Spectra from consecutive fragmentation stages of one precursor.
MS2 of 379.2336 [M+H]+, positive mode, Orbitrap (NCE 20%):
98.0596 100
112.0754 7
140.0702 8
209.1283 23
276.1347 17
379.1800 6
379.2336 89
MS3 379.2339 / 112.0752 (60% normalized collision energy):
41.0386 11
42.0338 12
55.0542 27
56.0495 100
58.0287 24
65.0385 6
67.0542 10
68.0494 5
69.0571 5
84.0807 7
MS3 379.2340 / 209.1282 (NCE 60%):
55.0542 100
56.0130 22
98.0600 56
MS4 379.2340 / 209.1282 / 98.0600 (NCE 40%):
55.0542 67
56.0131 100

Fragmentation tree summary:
C19H31N4O4+, minus C13H21N3O3 gives C6H10NO+
C19H31N4O4+, minus C8H14N2O2 gives C11H17N2O2+, minus C6H9NO gives C5H8NO+
{"formula": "C19H30N4O4", "smiles": "COCC1(c2noc(C3CCN(C(=O)N4CCCC4)CC3)n2)CCOCC1"}
